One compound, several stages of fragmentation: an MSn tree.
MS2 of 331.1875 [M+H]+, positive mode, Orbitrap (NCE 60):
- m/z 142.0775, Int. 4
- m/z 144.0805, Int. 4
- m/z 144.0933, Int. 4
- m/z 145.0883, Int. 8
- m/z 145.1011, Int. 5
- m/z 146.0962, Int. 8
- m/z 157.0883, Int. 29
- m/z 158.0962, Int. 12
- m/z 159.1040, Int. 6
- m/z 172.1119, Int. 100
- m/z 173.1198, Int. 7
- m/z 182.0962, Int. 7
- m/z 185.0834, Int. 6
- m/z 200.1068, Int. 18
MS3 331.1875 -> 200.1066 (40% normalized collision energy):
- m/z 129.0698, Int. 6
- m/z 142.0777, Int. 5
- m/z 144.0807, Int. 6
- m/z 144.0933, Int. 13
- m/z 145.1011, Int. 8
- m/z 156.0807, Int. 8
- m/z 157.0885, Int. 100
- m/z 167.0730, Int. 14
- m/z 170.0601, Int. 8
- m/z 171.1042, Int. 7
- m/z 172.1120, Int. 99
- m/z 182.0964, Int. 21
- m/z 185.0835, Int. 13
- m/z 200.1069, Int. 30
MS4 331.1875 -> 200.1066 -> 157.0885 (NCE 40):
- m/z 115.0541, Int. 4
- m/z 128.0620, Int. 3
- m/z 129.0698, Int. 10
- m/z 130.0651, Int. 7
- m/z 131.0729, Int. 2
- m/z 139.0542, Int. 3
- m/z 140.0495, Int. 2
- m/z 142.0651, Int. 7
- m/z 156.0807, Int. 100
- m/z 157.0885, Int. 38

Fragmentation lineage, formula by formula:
C16H23N6O2+ -(C3H9N5O)-> C13H14NO+ -(C2H3O)-> C11H11N+
1. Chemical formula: C16H22N6O2
2. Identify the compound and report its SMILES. COC(=O)N1CCCC(Nc2nnn(C)n2)c2cc(C)cc(C)c21
